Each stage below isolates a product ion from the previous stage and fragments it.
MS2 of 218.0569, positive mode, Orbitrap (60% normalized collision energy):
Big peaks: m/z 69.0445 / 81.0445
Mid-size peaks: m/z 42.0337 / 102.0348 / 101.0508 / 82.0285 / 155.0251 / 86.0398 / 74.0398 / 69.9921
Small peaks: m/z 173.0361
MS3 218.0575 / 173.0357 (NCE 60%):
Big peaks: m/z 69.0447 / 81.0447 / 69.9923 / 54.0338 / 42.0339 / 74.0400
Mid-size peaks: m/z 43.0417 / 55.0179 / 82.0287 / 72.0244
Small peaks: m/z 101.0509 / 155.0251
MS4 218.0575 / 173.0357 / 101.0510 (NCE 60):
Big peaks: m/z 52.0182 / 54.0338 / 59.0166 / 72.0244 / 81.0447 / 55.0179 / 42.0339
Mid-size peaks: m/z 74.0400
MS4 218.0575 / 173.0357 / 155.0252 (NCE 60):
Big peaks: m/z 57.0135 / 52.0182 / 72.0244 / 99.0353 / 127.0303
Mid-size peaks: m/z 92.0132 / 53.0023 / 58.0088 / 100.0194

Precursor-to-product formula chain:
C7H9FN3O4+, minus CH3NO gives C6H6FN2O3+, minus C2O3 gives C4H6FN2+
C7H9FN3O4+, minus CH3NO gives C6H6FN2O3+, minus H2O gives C6H4FN2O2+
Precursor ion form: [M+H]+. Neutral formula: C7H8FN3O4. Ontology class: Amino acids, peptides, and analogues. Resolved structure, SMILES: NC(Cn1cc(F)c(=O)[nH]c1=O)C(=O)O. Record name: (S)-(-)-5-fluorowillardiine.
